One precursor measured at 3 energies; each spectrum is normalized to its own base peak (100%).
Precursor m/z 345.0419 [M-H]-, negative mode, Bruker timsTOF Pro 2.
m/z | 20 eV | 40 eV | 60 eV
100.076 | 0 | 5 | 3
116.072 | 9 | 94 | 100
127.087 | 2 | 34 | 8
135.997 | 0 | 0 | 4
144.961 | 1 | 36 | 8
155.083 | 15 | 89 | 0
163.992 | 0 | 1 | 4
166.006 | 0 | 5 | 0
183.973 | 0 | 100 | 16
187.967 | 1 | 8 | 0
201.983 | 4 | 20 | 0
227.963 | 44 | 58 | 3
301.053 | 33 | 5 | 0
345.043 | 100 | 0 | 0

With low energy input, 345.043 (C14H15Cl2N2O4-) is the prominent product ion; with high energy input, 116.072 (C5H10NO2-) is.
Annotate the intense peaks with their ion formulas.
301.053 C13H15Cl2N2O2-, 227.963 C9H4Cl2NO2-, 201.983 C8H6Cl2NO-, 183.973 C8H4Cl2N-, 155.083 C7H11N2O2-, 144.961 C6H3Cl2-, 127.087 C6H11N2O-, 116.072 C5H10NO2-
Best-fit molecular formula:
C14H16Cl2N2O4
Tentative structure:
CC(C)C(NC(=O)CNC(=O)c1ccc(Cl)c(Cl)c1)C(=O)O
